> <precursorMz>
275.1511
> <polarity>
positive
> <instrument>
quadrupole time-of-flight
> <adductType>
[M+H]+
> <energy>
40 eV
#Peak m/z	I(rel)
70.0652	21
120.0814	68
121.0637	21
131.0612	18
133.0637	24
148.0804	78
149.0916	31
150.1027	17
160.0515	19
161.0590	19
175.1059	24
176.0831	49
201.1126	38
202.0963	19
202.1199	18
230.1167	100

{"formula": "C14H18N4O2", "rdbe": "8", "smiles": "C#CC(COC)NC(=O)c1ccc(N2CCCC2)nn1"}
